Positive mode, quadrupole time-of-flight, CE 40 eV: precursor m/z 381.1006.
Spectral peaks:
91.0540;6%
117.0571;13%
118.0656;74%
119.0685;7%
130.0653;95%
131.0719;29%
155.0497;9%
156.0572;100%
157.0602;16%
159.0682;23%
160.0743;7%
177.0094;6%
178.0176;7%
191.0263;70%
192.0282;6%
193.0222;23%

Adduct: [M+H]+
Neutral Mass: 380.0928
Precursor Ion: C21H18ClN2O3+
Fragments: 191.0263 C11H8ClO+, 178.0176 C10H7ClO+, 177.0094 C10H6ClO+, 155.0497 C11H7O+, 130.0653 C9H8N+, 118.0656 C8H8N+, 117.0571 C8H7N+, 91.0540 C7H7+
Diagnostic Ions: 91.0540 = benzyl/tropylium
Formula: C21H17ClN2O3
Rdbe: 14
Groups: amide; benzene ring; aryl chloride
Smiles: NC(=O)C1Cc2ccccc2N1C(=O)COc1ccc(Cl)c2ccccc12
Name: (2S)-1-{2-[(4-chloronaphthalen-1-yl)oxy]acetyl}-2,3-dihydro-1H-indole-2-carboxamide
